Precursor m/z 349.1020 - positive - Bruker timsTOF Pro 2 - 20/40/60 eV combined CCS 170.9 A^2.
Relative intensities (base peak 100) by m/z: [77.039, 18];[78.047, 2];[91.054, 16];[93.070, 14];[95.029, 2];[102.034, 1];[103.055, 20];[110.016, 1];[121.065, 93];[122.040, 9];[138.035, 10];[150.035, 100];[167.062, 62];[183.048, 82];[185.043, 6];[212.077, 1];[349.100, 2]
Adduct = [M+H]+
Neutral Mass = 348.0944
Formula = C17H17FN2O3S
Diagnostic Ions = 91.054 = benzyl/tropylium; 77.039 = phenyl
Rdbe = 10
Smiles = CC(NCc1nc2ccc(F)cc2o1)c1ccc(S(C)(=O)=O)cc1
